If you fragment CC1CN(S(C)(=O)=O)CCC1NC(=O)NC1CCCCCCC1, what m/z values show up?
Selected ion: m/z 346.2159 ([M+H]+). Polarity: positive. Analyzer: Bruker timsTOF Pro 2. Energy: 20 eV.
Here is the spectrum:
176.074 [28.3] <C7H14NO2S+>
193.101 [100.0]
195.098 [5.2]
219.080 [3.4] <C8H15N2O3S+>
346.216 [6.5] <C16H32N3O3S+>
